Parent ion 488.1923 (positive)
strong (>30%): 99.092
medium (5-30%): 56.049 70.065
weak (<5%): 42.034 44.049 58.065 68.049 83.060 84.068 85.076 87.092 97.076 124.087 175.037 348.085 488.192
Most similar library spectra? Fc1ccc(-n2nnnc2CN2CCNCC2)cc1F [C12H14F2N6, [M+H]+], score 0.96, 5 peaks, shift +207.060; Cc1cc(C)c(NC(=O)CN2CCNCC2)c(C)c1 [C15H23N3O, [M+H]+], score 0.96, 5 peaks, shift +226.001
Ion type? [M+H]+
Give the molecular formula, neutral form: C24H24F3N5O3
Fragment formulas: 99.092 C5H11N2+; 70.065 C4H8N+; 56.049 C3H6N+
Structure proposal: n1c(CN2CCNCC2)noc1-c1cc(C)c2c(c1)CN(Cc1ccc(OC(F)(F)F)cc1)C2=O
MS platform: Orbitrap ID-X
Collision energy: NCE 20/30/60 merged
